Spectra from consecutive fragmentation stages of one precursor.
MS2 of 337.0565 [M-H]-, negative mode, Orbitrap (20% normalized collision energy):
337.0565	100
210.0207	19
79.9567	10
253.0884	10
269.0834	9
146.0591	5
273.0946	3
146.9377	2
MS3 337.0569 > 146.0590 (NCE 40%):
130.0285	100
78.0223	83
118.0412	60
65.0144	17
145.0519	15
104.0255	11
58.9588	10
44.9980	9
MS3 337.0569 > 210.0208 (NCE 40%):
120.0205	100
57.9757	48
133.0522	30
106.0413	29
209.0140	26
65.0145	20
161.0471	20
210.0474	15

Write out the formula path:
C14H11F2N4O2S- -(C7H5F2O2S)-> C7H6N4-
Question: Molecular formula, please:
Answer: C14H12F2N4O2S
Question: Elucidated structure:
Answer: Cc1cc2ncc(NS(=O)(=O)Cc3cc(F)ccc3F)cn2n1
